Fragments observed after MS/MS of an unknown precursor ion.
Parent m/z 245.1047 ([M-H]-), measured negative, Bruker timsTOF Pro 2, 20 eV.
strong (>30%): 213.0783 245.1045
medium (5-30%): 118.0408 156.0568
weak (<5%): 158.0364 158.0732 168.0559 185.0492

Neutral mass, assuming [M-H]-: 245.1047 + 1.0073 = 246.1120 Da.
Exam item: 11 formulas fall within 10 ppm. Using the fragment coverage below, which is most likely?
C12H14N4O2 +1.2 ppm, 100%
C9H15FN4O3 -3.4 ppm, 73%
C10H19N2O3P -5.5 ppm, 100%
C11H19ClN2O2 -6.2 ppm, 90%
C6H16F2N4O4 -8.1 ppm, 72%
Equal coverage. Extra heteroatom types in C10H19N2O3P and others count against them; C12H14N4O2 stands (+1.2 ppm, RDBE 8).
Annotated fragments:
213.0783 C11H9N4O-, loss of methanol (CH4O)
156.0568 C9H6N3-, loss of C3H7NO2
118.0408 C6H4N3-, loss of C6H9NO2
Portions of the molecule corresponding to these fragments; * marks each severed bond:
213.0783 *C(=O)N1CCC(Nc2ccc(C#N)cn2)C1
118.0408 *Nc1ccc(C#N)cn1
Result: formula C12H14N4O2, SMILES COC(=O)N1CCC(Nc2ccc(C#N)cn2)C1
Stereo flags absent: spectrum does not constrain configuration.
